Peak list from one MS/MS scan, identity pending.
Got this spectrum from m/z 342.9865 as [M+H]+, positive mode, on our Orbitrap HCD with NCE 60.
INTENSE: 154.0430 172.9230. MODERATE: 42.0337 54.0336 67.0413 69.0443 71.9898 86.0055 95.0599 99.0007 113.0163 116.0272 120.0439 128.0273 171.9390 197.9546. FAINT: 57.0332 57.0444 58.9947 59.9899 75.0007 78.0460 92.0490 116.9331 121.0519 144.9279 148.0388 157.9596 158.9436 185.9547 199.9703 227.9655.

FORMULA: C11H11BrN4O2S
SMILES: Cc1nnc(N2CC(NC(=O)c3ccc(Br)o3)C2)s1
